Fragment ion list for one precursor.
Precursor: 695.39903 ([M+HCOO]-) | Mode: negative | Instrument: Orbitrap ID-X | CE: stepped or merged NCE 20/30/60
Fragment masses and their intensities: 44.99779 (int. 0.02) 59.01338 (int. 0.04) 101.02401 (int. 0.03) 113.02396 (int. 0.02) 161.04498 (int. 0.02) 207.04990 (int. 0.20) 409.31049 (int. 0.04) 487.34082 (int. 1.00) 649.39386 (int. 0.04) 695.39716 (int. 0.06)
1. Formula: C36H58O10
2. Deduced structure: CC1(C)CCC2(C(=O)OC3OC(CO)C(O)C(O)C3O)CCC3(C)C(=CCC4C5(C)CC(O)C(O)C(C)(CO)C5CCC43C)C2C1
3. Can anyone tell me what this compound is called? Arjunglucoside II
4. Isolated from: Combretum quadrangulare, Terminalia engleri, Terminalia chebula and others
